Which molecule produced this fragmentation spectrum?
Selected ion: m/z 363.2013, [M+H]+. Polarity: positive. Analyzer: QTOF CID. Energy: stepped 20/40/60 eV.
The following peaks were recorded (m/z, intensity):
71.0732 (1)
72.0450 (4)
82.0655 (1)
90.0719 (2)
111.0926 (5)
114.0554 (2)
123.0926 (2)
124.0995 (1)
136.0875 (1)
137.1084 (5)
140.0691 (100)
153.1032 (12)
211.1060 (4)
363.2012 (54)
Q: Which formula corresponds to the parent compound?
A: C16H25F3N4O2
Q: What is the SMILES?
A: Cc1nn(C)c(C)c1C1COCCN1C(=O)C(C)N(C)CC(F)(F)F
